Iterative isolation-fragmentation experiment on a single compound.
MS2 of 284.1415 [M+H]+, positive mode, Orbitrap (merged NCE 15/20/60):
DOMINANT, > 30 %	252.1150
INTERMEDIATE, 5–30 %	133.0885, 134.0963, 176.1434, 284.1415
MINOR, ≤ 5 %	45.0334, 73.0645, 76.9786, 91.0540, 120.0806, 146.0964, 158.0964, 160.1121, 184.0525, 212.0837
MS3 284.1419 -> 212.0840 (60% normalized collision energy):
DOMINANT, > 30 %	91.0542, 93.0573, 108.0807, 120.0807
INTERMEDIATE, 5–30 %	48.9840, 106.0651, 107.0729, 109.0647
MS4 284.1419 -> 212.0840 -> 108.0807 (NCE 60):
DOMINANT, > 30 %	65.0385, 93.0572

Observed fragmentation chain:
C15H23ClNO2+ -(C4H8O)-> C11H15ClNO+
What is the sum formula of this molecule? C15H22ClNO2
Assigned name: Metolachlor
Proposed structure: O=C(CCl)N(c1c(C)cccc1CC)C(C)COC
